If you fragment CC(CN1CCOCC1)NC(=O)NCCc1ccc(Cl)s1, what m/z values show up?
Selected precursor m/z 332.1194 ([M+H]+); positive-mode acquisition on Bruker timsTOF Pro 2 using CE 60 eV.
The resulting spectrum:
65.039|4[C5H5+]  70.065|4[C4H8N+]  78.940|4  82.065|3[C5H8N+]  84.081|11[C5H10N+]  86.061|5[C4H8NO+]  88.075|3[C4H10NO+]  98.097|6[C6H12N+]  101.015|4  109.011|76[C6H5S+]  110.019|100[C6H6S+]  112.011|9  113.071|8[C5H9N2O+]  128.107|54[C7H14NO+]  144.988|83[C6H6ClS+]
